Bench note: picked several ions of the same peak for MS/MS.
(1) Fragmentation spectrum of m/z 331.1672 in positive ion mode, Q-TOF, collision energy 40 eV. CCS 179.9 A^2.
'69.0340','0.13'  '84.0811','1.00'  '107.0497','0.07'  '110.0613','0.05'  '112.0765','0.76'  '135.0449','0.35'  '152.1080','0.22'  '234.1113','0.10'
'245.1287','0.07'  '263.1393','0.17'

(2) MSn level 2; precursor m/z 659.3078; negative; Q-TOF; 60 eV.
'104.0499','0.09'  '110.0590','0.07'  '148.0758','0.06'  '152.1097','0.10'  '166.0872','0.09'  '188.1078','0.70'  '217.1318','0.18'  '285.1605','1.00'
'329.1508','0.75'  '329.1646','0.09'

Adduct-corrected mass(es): 330.1599 from 331.1672 as [M+H]+; 330.1575 from 659.3078 as [2M-H]-.
{"formula": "C18H22N2O4", "fragments": "from the [2M-H]- precursor, 329.1508 C18H21N2O4-; 285.1605 C17H21N2O2-; 188.1078 C12H14NO-; 166.0872 C9H12NO2-; 152.1097 C9H14NO-", "smiles": "O=C(O)c1ccc(CNC(=O)C2CCCN(C(=O)C3CC3)C2)cc1"}
